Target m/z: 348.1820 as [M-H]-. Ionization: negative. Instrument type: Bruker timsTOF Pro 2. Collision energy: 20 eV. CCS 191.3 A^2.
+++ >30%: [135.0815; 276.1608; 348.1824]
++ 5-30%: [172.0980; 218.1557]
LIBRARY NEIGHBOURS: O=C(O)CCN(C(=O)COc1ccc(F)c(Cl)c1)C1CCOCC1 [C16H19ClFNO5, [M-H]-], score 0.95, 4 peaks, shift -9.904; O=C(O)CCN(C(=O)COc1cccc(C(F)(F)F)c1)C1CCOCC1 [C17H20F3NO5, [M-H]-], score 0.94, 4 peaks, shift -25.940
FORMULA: C19H27NO5
FRAGMENTS: 276.1608 C16H22NO3-; 172.0980 C8H14NO3-; 135.0815 C9H11O-
SMILES: Cc1cc(C)c(OCC(=O)N(CCC(=O)O)C2CCOCC2)c(C)c1
